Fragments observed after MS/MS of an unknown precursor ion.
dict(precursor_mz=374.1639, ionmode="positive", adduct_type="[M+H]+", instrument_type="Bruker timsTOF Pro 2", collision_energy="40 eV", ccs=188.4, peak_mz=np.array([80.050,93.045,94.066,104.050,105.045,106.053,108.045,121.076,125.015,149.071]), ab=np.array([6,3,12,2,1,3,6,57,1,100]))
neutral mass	373.1557
formula	C20H24ClN3O2
rdbe	10
smiles	c1(Cl)cccc(C2(CNC(=O)c3cn(C)nc3C3CC3)CCOCC2)c1
